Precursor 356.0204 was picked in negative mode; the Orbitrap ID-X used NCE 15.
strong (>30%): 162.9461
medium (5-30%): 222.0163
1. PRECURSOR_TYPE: [M+HCOO]-
2. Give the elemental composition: C12H13N3OS3
3. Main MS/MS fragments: 162.9461 C3H3N2S3-
4. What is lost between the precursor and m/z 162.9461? C10H11NO3
5. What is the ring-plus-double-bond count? 8
6. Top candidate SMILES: CSc1nsc(SCCC(=O)Nc2ccccc2)n1
7. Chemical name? 3-{[3-(methylsulfanyl)-1,2,4-thiadiazol-5-yl]sulfanyl}-N-phenylpropanamide
